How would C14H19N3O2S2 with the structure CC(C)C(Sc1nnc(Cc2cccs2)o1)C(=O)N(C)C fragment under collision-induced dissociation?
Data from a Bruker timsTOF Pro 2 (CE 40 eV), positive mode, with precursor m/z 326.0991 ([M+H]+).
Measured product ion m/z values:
mz,intensity,formula
72.045,100,C3H6NO+
83.049,3,C5H7O+
95.061,10,
97.011,56,C5H5S+
99.006,3,
128.108,2,C7H14NO+
221.074,14,
CCS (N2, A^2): 175.2
